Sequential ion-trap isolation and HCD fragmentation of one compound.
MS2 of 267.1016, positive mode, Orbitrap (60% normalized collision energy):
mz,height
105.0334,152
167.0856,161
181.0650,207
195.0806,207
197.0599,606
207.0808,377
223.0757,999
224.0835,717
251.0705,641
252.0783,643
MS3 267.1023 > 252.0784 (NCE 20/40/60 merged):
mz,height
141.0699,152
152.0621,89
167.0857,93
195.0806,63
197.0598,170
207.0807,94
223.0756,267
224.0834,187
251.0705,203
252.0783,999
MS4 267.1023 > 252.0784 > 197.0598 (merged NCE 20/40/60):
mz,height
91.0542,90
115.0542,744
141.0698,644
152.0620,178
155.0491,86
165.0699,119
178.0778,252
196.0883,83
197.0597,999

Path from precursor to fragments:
C17H15O3+ -(CH3)-> C16H12O3+
- Adduct: [M]+
- What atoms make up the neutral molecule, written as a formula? C17H15O3+
- What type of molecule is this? Phenylpropanoids and polyketides > Flavonoids > O-methylated flavonoids
- Which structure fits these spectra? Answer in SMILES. COc1c(C)c(O)cc2[o+]c(-c3ccccc3)ccc12
- Which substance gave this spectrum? Dracorhodin
